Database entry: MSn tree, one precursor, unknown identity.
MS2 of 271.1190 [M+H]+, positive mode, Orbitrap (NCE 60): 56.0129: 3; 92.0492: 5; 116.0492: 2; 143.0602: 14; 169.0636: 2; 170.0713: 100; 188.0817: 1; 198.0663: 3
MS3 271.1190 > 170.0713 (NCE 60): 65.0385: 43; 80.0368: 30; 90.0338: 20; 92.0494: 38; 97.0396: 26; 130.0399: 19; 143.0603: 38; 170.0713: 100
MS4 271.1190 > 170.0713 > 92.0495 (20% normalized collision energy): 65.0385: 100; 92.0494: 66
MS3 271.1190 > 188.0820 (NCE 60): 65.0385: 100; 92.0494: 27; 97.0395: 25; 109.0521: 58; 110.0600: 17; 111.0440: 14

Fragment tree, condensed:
C14H15N4O2+ -(C4H7NO2)-> C10H8N3+ -(C4H2N2)-> C6H6N+
formula: C14H14N4O2
smiles: O=C(c1cccc(Nc2ncccn2)c1)N1CC(O)C1
